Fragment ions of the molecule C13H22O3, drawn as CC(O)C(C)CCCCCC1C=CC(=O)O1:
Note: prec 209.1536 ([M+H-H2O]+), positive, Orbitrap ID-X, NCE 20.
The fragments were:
55.0542=33% C4H7+
69.0698=68% C5H9+
79.0542=27% C6H7+
81.0698=55% C6H9+
83.0855=38% C6H11+
93.0698=61% C7H9+
95.0855=37% C7H11+
107.0855=83% C8H11+
109.1011=23% C8H13+
121.1012=36% C9H13+
123.1168=74% C9H15+
131.0857=21%
135.0806=26% C9H11O+
139.0754=21% C8H11O2+
149.0962=19% C10H13O+
149.1326=63% C11H17+
163.1483=100% C12H19+
173.1328=34% C13H17+
191.1432=87% C13H19O+
209.1537=22% C13H21O2+
